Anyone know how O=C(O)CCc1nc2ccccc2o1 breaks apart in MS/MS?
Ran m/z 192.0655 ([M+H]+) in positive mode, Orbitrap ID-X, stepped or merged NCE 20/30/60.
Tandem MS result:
strong (>30%): 146.0599 174.0551
medium (5-30%): 65.0383 93.0332 104.0492 111.0438 132.0443 192.0656
weak (<5%): 55.0177 91.0539 95.0489 117.0570 120.0442
